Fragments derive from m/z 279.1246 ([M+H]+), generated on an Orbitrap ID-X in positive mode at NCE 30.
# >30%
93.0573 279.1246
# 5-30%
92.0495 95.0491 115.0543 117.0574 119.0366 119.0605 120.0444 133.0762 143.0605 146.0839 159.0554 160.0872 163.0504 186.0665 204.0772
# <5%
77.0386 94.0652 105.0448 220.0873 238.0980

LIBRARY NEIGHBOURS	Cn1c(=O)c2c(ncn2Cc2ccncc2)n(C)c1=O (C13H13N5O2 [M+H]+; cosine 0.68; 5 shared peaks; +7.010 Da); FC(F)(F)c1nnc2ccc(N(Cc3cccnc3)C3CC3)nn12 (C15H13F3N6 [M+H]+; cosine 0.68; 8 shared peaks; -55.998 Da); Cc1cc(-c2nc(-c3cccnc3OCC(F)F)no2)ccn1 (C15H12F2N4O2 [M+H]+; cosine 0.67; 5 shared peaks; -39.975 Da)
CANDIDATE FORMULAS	C10H19ClF4N2 (+0.1 ppm), C13H23FOS2 (-0.4 ppm), C8H16ClFN8 (+1.0 ppm), C16H14N4O (+2.0 ppm), C15H19ClN2O (-4.6 ppm); 11 CHNOPSFCl formulas within 5 ppm
FORMULA	C16H14N4O
FRAGMENTS	186.0665 C10H8N3O+, 119.0605 C7H7N2+, 93.0573 C6H7N+
SMILES	CC1=NN(c2ccccc2)C(=O)C1N=Nc1ccccc1
